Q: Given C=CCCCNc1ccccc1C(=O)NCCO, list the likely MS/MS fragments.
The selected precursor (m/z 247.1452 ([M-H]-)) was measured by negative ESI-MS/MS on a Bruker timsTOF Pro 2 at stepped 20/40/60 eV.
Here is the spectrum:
92.051;28 (C6H6N-)
135.056;3 (C7H7N2O-)
145.040;12 (C8H5N2O-)
149.071;8 (C8H9N2O-)
159.056;9 (C9H7N2O-)
161.071;15 (C9H9N2O-)
177.064;5 (C9H9N2O2-)
179.083;100 (C9H11N2O2-)
245.130;6
247.145;26 (C14H19N2O2-)
